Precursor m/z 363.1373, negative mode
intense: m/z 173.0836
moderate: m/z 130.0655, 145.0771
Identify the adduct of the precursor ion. [M-H]-
Formula: C19H17FN6O
Write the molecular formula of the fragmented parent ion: C19H16FN6O-
What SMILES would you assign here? Cc1ccc(Cc2nnn(Cc3nc(Cc4cccc(F)c4)no3)n2)cc1
Instrument: Bruker timsTOF Pro 2
Collision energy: 40 eV
Collision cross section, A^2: 199.8
